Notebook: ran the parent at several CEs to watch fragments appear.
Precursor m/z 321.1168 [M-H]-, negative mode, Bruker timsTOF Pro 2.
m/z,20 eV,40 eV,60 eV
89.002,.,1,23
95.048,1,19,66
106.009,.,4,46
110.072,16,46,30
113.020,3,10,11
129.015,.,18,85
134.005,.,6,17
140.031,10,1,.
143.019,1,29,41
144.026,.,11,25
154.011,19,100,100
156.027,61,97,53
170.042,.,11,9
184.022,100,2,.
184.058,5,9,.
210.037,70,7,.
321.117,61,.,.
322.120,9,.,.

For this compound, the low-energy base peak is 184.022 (C8H4F2NO2-) and the high-energy base peak is 154.011 (C7H2F2NO-).
Can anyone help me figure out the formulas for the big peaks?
210.037 C10H6F2NO2-, 184.022 C8H4F2NO2-, 170.042 C8H6F2NO-, 156.027 C7H4F2NO-, 154.011 C7H2F2NO-, 144.026 C9H3FN-, 140.031 C7H4F2N-, 134.005 C7HFNO-
So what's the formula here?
C15H16F2N4O2
Putative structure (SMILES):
c1(F)cc2c(cc1F)N(CC(=O)Nc1cc(C)nn1C)CCO2
